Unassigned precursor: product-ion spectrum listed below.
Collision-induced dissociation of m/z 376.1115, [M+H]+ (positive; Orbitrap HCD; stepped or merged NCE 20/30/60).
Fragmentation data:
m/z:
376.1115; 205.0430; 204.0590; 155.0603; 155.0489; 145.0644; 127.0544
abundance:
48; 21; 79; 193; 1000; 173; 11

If [M+H]+ is correct, the neutral compound is 376.1115 - 1.0073 = 375.1042 Da.
Elemental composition C21H17N3O2S (+0.2 ppm, RDBE 15), picked from 65 formulas within 5 ppm.
How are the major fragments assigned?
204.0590 C10H10N3S+, loss of C11H8O2
155.0489 C11H7O+, loss of C10H11N3OS
Fragment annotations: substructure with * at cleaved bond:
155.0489 *C(=O)c1cccc2ccccc12
Confirmed: O=C(NCCNC(=O)c1cccc2ccccc12)c1nc2ccccc2s1 (C21H17N3O2S).
